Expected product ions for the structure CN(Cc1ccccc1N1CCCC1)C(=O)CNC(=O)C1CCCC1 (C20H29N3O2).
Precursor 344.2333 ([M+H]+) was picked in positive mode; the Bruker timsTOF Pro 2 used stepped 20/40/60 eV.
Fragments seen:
# +++, >30%
160.1127
# ++, 5-30%
91.0546; 118.0655; 344.2339
# +, <5%
117.0578; 154.0867; 158.0970
